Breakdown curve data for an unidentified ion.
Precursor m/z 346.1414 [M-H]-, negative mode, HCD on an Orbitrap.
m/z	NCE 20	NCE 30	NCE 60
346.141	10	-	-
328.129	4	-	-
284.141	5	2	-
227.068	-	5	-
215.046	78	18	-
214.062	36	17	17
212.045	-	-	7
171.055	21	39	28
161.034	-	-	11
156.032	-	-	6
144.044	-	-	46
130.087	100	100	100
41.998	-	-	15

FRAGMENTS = 215.046 C11H7N2O3-; 214.062 C11H8N3O2-; 130.087 C6H12NO2-; 41.998 CNO-
FORMULA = C17H21N3O5
NAME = EiM07-17663
SMILES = CCC(C)C(NC(=O)C(C)n1c(=O)[nH]c2ccccc2c1=O)C(=O)O
